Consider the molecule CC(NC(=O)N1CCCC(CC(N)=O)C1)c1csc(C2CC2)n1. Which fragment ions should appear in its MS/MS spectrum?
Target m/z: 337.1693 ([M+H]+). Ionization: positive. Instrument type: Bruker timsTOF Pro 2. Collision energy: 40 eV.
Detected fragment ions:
+++ (>30%): 152.0537
++ (5-30%): 126.0921 / 143.1191
+ (<5%): 85.0115 / 169.0983
